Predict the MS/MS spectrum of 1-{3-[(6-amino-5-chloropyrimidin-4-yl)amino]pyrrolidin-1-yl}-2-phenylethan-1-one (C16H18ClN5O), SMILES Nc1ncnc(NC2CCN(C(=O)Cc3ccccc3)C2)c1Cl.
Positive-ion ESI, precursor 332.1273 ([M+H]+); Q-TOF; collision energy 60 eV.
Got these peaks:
strong (>30%): 169.0284 [C6H6ClN4+] 142.0170 [C5H5ClN3+] 91.0548 [C7H7+]
medium (5-30%): 197.0593 [C8H10ClN4+] 183.0427 [C7H8ClN4+] 182.0354 145.0273 [C4H6ClN4+] 118.0168 115.0059 [C4H4ClN2+] 100.9905 70.0660 [C4H8N+]
weak (<5%): 107.0494
